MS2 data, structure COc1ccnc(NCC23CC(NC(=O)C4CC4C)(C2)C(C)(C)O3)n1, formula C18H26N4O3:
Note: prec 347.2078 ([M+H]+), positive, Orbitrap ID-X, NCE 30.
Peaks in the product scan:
55.0540 23 C4H7+
83.0488 152 C5H7O+
122.0961 152 C8H12N+
126.0659 24 C5H8N3O+
128.1067 29 C7H14NO+
138.0659 57 C6H8N3O+
230.1287 190 C13H16N3O+
247.1552 999 C13H19N4O+
248.1394 49 C13H18N3O2+
329.1972 77 C18H25N4O2+
347.2077 32 C18H27N4O3+
